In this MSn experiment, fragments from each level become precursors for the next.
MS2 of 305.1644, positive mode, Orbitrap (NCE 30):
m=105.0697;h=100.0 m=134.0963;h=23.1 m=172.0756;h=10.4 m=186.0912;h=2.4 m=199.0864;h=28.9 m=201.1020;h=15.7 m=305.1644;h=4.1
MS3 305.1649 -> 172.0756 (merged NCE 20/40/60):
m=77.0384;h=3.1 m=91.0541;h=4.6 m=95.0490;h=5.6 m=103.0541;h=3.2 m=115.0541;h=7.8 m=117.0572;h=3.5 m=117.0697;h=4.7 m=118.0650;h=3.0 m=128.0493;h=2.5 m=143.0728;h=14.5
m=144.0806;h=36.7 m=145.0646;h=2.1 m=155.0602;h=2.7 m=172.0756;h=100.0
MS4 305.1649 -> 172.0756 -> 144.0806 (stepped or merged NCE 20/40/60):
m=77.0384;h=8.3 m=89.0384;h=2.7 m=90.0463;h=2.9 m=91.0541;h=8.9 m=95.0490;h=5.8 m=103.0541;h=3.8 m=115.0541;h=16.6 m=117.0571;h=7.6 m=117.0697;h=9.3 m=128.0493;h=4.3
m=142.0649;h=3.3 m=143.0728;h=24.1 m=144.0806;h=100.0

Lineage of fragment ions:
C20H21N2O+ -(C9H11N)-> C11H10NO+ -(CO)-> C10H10N+
Q: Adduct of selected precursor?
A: [M+H]+
Q: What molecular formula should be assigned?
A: C20H20N2O
Q: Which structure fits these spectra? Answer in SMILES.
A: Cc1ccc(CN2CCc3[nH]c4ccccc4c(=O)c3C2)cc1
